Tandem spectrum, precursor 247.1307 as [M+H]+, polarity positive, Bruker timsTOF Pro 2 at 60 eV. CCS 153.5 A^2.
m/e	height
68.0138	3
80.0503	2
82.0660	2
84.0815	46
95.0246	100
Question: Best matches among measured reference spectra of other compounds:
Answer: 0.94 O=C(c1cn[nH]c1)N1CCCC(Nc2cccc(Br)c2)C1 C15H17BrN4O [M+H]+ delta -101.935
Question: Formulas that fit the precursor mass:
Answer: C11H14N6O (+2.1 ppm), C10H18F4O2 (-3.5 ppm), C9H19N4O2P (-4.6 ppm), C10H18N2O5 (+7.5 ppm), C15H18O3 (-8.8 ppm); 12 CHNOPSFCl formulas within 10 ppm
Question: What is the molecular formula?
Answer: C11H14N6O
Question: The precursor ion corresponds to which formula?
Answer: C11H15N6O+
Question: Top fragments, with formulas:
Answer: 95.0246 C4H3N2O+; 84.0815 C5H10N+; 68.0138 C3H2NO+
Question: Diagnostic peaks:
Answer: 84.0815 = tetrahydropyridinium (piperidine type)
Question: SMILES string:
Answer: O=C(c1cn[nH]c1)N1CCCC(n2ccnn2)C1
Question: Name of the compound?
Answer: 1-(1H-pyrazole-4-carbonyl)-3-(1H-1,2,3-triazol-1-yl)piperidine
